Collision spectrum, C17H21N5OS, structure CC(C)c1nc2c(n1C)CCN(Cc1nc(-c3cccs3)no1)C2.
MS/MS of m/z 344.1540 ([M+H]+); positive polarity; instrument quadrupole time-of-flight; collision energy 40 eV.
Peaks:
- s (above 30% of base peak): 151.1236 [C9H15N2+]
- m (5-30%): 192.1501 [C11H18N3+]; 137.0172 [C6H5N2S+]; 163.1235 [C10H15N2+]; 136.0997 [C8H12N2+]
- w (below 5%): 166.0441 [C7H8N3S+]; 135.0923 [C8H11N2+]; 178.1346 [C10H16N3+]
Ion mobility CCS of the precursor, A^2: 172.0
